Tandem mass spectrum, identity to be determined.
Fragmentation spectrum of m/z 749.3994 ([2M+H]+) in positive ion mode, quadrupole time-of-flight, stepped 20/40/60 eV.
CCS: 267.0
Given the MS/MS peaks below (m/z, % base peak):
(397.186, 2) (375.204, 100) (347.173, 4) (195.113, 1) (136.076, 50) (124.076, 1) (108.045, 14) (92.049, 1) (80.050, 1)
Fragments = 136.076 C8H10NO+, 108.045 C6H6NO+
Formula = C19H26N4O4
Rdbe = 9
Smiles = CCOc1ncccc1CNC(=O)CN1C(=O)NC2(CCCCC2C)C1=O
Name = N-[(2-ethoxypyridin-3-yl)methyl]-2-{6-methyl-2,4-dioxo-1,3-diazaspiro[4.5]decan-3-yl}acetamide
